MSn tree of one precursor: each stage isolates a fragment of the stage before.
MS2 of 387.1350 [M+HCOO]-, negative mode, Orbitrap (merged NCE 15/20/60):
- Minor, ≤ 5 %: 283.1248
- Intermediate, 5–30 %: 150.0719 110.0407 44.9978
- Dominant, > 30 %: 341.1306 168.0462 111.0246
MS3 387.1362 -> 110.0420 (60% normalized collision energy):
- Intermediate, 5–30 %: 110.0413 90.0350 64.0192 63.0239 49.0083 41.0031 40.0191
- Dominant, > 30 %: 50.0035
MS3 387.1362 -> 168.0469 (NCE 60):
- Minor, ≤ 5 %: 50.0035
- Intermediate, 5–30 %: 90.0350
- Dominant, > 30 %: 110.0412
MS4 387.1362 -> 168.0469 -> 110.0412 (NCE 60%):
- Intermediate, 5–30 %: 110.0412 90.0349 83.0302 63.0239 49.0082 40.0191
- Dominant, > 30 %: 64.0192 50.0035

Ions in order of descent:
C20H20FN2O5- -(C12H13NO3)-> C8H7FNO2- -(C2H2O2)-> C6H5FN-
{"formula": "C19H19FN2O3", "smiles": "c1(C2NC(=O)CCC2NC(=O)COc2ccc(F)cc2)ccccc1"}
